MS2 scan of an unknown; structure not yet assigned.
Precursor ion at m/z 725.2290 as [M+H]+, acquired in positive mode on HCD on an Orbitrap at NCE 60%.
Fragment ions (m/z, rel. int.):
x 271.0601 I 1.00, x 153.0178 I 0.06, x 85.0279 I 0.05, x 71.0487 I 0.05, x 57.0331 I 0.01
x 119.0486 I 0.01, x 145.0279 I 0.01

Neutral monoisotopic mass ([M+H]+): 725.2290 - 1.0073 = 724.2217 Da
5 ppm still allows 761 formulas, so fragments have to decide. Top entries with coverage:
C36H43Cl2FO10 0.0 ppm, 100%
C33H31F3N8O8 0.0 ppm, 100%
C33H40O18 +0.4 ppm, 100%
Coverage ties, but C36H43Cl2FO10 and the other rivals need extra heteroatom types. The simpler C33H40O18 is right (+0.4 ppm; RDBE 14).
Peak-by-peak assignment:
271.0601 C15H11O5+, loss of C18H30O13
153.0178 C7H5O4+, loss of C26H36O14; flavonoid A-ring RDA ion (1,3A+)
85.0279 C4H5O2+, loss of C29H36O16
71.0487 C4H7O+, loss of C29H34O17
Bond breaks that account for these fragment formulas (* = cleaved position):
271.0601 *Oc1cc(O)c2c(=O)cc(-c3ccc(O)cc3)oc2c1
What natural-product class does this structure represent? Shikimates and Phenylpropanoids; Flavonoids; Flavones
Genus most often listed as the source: Ligustrum
The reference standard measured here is Ligustroflavone, C33H40O18, CC1OC(OCC2OC(Oc3cc(O)c4c(=O)cc(-c5ccc(O)cc5)oc4c3)C(OC3OC(C)C(O)C(O)C3O)C(O)C2O)C(O)C(O)C1O.
